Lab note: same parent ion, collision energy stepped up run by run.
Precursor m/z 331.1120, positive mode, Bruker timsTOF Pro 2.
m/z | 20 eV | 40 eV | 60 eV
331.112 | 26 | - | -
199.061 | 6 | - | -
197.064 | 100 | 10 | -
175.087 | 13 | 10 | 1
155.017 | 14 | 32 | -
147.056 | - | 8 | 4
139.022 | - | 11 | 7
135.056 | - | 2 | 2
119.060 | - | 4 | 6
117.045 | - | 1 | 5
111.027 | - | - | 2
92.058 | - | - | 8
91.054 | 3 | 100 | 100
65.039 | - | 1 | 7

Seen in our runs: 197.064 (C10H13O2S+) tops the low-energy scan, 91.054 (C7H7+) tops the high-energy scan.
ADDUCT	[M+H]+
FRAGMENTS	197.064 C10H13O2S+, 175.087 C10H11N2O+, 155.017 C7H7O2S+, 139.022 C7H7OS+, 91.054 C7H7+
FORMULA	C17H18N2O3S
SMILES	Cc1ccc(S(=O)(=O)CCCn2ccc(C)c(C#N)c2=O)cc1
